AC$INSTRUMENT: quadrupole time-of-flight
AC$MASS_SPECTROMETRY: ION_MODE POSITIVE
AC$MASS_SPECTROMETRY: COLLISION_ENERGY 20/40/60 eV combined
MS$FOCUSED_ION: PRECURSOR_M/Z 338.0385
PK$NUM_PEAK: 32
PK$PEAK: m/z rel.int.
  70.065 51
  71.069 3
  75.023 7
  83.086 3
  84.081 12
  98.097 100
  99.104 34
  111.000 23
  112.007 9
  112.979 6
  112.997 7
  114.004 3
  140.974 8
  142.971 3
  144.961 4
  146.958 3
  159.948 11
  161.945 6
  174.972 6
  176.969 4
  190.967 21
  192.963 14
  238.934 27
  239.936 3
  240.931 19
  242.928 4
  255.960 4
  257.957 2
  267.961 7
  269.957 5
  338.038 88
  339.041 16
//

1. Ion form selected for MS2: [M+H]+
2. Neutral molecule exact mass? 337.0306
3. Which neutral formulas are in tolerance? C13H17Cl2NO3S (+1.8 ppm), C7H12ClF3N5O3P (-1.8 ppm), C10H10F6NO3P (+2.9 ppm), C9H12F5N3OS2 (-8.8 ppm); 109 CHNOPSFCl formulas within 10 ppm
4. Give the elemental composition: C13H17Cl2NO3S
5. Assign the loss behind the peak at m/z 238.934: C6H13N
6. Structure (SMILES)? COc1c(S(=O)(=O)N2CCCCCC2)ccc(Cl)c1Cl
